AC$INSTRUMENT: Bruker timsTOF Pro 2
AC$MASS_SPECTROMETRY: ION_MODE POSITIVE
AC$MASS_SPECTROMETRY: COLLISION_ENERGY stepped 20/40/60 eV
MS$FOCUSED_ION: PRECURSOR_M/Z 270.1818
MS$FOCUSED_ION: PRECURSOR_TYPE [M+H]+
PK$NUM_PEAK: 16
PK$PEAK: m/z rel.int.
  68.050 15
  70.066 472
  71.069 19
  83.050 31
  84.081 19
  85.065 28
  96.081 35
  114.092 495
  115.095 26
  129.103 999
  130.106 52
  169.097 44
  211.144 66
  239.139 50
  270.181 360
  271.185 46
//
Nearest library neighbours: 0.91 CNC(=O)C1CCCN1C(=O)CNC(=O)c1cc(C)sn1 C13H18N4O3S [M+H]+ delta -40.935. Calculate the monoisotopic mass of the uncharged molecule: 269.1739. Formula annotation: C13H23N3O3. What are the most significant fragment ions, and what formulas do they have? 239.139 C12H19N2O3+, 211.144 C11H19N2O2+, 129.103 C6H13N2O+, 114.092 C6H12NO+, 70.066 C4H8N+. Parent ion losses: CH5N (methylamine) to 239.139. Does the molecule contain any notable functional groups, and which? amide, secondary amine, pyrrolidine. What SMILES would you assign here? CNC(=O)C1CCCN1C(=O)CNCC1CCCO1.
